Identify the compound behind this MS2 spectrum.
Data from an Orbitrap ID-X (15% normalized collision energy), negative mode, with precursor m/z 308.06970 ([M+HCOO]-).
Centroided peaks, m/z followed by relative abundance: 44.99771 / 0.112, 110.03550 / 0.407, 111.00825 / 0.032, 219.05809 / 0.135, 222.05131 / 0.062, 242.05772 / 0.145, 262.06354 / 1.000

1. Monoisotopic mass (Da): 263.0718
2. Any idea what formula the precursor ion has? C10H12F2N3O6-
3. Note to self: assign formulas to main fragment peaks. 262.06354 C9H10F2N3O4-, 242.05772 C9H9FN3O4-, 110.03550 C4H4N3O-
4. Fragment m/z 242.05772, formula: C9H9FN3O4-
5. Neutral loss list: CH2O2 (formic acid from the adduct) to 262.06354
6. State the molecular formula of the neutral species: C9H11F2N3O4
7. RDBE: 5
8. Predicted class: Pyrimidine nucleosides / Pyrimidine 2-deoxyribonucleosides
9. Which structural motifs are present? alcohol, pyrimidine
10. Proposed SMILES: FC1(F)C(O)C(CO)OC1n1ccc(N)nc1=O
11. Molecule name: gemcitabine
12. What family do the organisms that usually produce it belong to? Trichocomaceae
